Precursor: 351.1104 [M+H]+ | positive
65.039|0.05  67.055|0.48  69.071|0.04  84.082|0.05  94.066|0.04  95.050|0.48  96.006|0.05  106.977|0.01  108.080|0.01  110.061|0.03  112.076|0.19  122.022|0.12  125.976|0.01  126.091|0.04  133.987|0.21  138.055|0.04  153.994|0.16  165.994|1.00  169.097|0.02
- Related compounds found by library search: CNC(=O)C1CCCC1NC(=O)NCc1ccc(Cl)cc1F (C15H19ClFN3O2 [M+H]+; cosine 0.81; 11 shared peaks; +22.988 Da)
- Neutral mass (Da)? 350.1024
- Candidate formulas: C13H17F3N4O2S (+2.0 ppm), C14H19FO9 (+5.2 ppm), C13H23ClN4OS2 (+8.4 ppm); 109 CHNOPSFCl formulas within 10 ppm
- Which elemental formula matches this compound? C13H17F3N4O2S
- Identify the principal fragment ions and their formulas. 165.994 C5H3F3NS+, 133.987 C4H2F2NS+, 112.076 C6H10NO+, 95.050 C6H7O+, 67.055 C5H7+
- SMILES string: CNC(=O)C1CCCC1NC(=O)NCc1nc(C(F)(F)F)cs1
- Instrument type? Bruker timsTOF Pro 2
- Collision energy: 60 eV
- CCS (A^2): 169.8
